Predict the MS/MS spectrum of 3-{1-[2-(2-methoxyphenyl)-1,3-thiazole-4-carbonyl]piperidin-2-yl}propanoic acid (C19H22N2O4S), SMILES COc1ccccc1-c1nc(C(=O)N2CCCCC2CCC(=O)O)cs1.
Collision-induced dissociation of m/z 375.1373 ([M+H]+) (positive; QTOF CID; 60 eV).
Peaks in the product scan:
strong (>30%): 218.0280 [C11H8NO2S+] 203.0042 [C10H5NO2S+] 190.0329 [C10H8NOS+] 175.0093 [C9H5NOS+] 146.0607 [C9H8NO+] 137.0061 133.0528 [C8H7NO+] 119.0496 [C8H7O+] 91.0547 [C7H7+]
medium (5-30%): 163.0218 162.0142 144.0446 132.0449 [C8H6NO+] 118.0654 [C8H8N+] 118.0417 116.0499 105.0337 [C7H5O+] 104.0498 [C7H6N+] 103.0546 [C8H7+] 77.0389 [C6H5+]
